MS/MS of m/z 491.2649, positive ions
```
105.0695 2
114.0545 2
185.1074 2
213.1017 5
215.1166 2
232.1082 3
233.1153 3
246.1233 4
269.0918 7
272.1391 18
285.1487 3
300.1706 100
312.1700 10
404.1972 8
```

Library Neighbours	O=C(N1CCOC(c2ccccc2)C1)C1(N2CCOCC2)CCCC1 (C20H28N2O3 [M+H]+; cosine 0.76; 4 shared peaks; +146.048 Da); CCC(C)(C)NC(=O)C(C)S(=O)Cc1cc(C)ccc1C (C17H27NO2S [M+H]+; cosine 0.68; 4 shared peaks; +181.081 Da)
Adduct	[M+H]+
Candidate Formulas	C26H36F2N4OS (-0.3 ppm), C28H34N4O4 (-0.8 ppm), C25H43FO4S2 (-2.2 ppm), C31H33F3N2 (-4.0 ppm); 89 CHNOPSFCl formulas within 5 ppm
Formula	C28H34N4O4
Smiles	CC(C)c1ccc(NC(=O)CN2C(=O)C3CCCCN3c3ccc(C(=O)N4CCOCC4)cc32)cc1
Instrument	Orbitrap ID-X
Collision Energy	NCE 60
